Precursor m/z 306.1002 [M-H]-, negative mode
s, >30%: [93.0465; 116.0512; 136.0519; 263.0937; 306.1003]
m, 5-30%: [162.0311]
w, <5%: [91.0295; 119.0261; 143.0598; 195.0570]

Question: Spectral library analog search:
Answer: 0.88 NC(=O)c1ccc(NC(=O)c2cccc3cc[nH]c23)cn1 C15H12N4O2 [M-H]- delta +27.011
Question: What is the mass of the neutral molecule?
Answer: 307.1069
Question: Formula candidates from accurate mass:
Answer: C16H13N5O2 (+1.8 ppm), C10H20F3NO4S (+3.1 ppm), C13H17ClF3N3 (+3.8 ppm), C15H17NO6 (+6.2 ppm), C10H21ClF3N3S (-7.2 ppm); 39 CHNOPSFCl formulas within 10 ppm
Question: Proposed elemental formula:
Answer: C16H13N5O2
Question: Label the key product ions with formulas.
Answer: 263.0937 C15H11N4O-, 136.0519 C6H6N3O-, 93.0465 C5H5N2-
Question: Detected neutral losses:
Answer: CHNO (isocyanic acid) to 263.0937
Question: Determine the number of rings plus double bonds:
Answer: 13
Question: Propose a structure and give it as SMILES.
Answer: NC(=O)c1cccc(NC(=O)c2ccccc2-n2cccn2)n1
Question: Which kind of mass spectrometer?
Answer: Bruker timsTOF Pro 2
Question: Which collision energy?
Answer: stepped 20/40/60 eV
Question: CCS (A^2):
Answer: 172.8
